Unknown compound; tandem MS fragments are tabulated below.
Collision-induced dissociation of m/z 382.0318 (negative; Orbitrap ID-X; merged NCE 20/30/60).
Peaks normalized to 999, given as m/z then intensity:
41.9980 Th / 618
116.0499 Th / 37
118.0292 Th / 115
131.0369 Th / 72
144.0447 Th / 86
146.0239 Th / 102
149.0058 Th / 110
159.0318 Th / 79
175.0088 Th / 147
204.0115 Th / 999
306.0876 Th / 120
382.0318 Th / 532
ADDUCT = [M-H]-
FRAGMENTS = 146.0239 C8H4NO2-, 131.0369 C8H5NO-, 118.0292 C7H4NO-, 116.0499 C8H6N-, 41.9980 CNO-
FORMULA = C18H13N3O3S2
RDBE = 14
SMILES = O=C1NC(c2ccc3c(c2)OCO3)Nc2c1sc(=S)n2-c1ccccc1
